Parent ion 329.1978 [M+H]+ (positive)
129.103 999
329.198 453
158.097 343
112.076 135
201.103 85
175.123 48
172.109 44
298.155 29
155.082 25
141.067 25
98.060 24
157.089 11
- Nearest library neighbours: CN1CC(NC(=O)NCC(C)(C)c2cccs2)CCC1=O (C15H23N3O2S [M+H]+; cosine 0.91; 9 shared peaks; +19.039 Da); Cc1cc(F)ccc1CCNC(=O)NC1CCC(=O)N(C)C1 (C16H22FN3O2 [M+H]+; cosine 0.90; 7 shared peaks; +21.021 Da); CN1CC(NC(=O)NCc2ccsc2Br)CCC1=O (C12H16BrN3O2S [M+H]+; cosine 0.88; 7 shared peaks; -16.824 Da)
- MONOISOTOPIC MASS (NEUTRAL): 328.1899
- Which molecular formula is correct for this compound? C18H24N4O2
- What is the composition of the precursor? C18H25N4O2+
- Neutral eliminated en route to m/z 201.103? C6H12N2O
- What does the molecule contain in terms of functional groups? lactam, urea, benzene ring, indole
- Structure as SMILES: Cc1cccc2c(CCNC(=O)NC3CCC(=O)N(C)C3)c[nH]c12
- MS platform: Bruker timsTOF Pro 2
- Energy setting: 20 eV
- Collision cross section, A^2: 168.5
